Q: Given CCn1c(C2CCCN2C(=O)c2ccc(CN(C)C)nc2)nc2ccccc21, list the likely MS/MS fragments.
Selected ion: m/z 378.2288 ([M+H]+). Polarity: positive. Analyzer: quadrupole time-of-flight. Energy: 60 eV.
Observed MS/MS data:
s (over 30%): 199.123 / 184.099 / 171.092 / 169.077 / 163.086 / 156.069 / 120.045 / 106.029.
